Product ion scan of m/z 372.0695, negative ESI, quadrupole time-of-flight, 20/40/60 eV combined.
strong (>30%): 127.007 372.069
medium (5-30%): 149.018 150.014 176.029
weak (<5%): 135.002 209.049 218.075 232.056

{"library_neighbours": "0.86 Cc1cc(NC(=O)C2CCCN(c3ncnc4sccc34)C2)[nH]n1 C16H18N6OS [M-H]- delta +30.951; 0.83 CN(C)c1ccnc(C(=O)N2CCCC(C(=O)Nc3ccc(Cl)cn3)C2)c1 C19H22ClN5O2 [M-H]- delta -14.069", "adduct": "[M-H]-", "candidate_formulas": "C17H16ClN5OS (+1.0 ppm), C11H17F2N3O7S (+3.3 ppm), C14H13F6NO4 (+5.1 ppm); 141 CHNOPSFCl formulas within 10 ppm", "formula": "C17H16ClN5OS", "fragments": "209.049 C10H10ClN2O-; 176.029 C8H6N3S-; 149.018 C7H5N2S-; 127.007 C5H4ClN2-", "smiles": "C(=O)(Nc1ccc(Cl)cn1)C1CCCN(c2ncnc3sccc23)C1", "name": "N-(5-chloropyridin-2-yl)-1-{thieno[2,3-d]pyrimidin-4-yl}piperidine-3-carboxamide"}
